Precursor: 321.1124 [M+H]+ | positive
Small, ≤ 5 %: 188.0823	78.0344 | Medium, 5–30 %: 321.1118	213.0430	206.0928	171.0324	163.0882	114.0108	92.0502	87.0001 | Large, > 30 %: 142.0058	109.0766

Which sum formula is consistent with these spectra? C15H17ClN4O2
Structure, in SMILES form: Cn1cc(Cl)cc1C(=O)NCCC(=O)NCc1ccccn1
Instrument: Bruker timsTOF Pro 2
Which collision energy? stepped 20/40/60 eV
